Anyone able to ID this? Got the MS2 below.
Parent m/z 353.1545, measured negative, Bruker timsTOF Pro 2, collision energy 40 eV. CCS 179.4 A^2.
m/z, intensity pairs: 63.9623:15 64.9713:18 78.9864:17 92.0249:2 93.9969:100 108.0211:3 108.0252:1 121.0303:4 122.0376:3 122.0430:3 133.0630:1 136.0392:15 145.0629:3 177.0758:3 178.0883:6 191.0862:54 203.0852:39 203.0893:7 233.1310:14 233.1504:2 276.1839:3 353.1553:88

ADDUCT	[M-H]-
FORMULA	C17H26N2O4S
NAME	N-(2-{[(3,4-dihydro-2H-1,5-benzodioxepin-6-yl)methyl]amino}cyclohexyl)methanesulfonamide
SMILES	CS(=O)(=O)NC1CCCCC1NCc1cccc2c1OCCCO2
